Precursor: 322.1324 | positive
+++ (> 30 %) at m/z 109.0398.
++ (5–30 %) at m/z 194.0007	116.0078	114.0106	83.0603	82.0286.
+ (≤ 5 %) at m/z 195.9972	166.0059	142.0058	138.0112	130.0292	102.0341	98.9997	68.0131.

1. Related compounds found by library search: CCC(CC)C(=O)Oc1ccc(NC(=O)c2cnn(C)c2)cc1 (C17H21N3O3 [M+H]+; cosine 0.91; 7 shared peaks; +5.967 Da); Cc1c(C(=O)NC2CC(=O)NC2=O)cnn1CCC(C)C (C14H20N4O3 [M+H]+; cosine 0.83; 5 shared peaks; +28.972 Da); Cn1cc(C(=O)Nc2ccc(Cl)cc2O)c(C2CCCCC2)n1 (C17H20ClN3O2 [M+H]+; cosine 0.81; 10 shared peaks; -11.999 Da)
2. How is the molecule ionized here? [M+H]+
3. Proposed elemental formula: C16H20ClN3O2
4. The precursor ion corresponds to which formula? C16H21ClN3O2+
5. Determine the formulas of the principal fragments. 114.0106 C5H5ClN+; 109.0398 C5H5N2O+; 83.0603 C4H7N2+
6. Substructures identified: amide; phenol; benzene ring; pyrazole; aryl chloride
7. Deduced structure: CCC(CC)n1ncc(C(=O)Nc2c(O)cccc2Cl)c1C
8. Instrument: Bruker timsTOF Pro 2
9. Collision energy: 60 eV
10. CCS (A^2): 175.2
